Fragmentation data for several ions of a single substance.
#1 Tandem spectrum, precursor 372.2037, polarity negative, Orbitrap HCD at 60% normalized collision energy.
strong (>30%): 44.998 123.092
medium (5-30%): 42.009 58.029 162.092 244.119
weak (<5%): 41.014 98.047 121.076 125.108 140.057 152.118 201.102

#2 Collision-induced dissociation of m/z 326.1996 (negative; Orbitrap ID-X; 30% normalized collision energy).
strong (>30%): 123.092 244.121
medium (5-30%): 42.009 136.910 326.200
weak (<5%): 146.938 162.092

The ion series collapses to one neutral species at 327.2055 from 372.2037 as [M+HCOO]-, 327.2069 from 326.1996 as [M-H]-.
Formula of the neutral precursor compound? C18H25N5O. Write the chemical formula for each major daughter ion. from the [M-H]- precursor, 244.121 C12H14N5O-; 162.092 C10H12NO-. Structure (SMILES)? O=C(CCCc1ccccc1)NCc1nnnn1C1CCCCC1.
